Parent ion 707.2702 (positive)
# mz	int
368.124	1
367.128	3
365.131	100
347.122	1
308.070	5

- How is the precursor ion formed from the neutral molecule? [2M+Na]+
- Top-ranked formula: C19H22N2O2S
- Instrument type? Bruker timsTOF Pro 2
- Collision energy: 60 eV
- CCS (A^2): 264.7
